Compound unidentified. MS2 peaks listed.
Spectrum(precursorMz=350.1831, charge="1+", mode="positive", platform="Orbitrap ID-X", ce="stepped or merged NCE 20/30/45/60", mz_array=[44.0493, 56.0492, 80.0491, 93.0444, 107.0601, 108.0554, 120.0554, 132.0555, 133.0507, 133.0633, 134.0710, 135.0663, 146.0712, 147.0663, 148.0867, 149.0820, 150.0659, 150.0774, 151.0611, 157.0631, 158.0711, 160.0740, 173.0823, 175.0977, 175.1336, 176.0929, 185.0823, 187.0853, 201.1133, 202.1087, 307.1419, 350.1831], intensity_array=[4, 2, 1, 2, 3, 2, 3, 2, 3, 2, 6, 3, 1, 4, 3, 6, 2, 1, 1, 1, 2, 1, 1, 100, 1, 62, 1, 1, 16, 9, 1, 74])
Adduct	[M+H]+
Neutral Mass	349.1763
Precursor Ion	C17H20N9+
Fragments	202.1087 C10H12N5+; 201.1133 C11H13N4+; 176.0929 C8H10N5+; 175.0977 C9H11N4+; 149.0820 C7H9N4+
Formula	C17H19N9
Rdbe	13
Groups	aniline nitrogen; piperazine; imidazole; pyrazole; pyrimidine
Name	9-methyl-6-(4-{2-methylpyrazolo[1,5-a]pyrazin-4-yl}piperazin-1-yl)-9H-purine
Smiles	Cc1cc2c(N3CCN(c4ncnc5c4ncn5C)CC3)nccn2n1
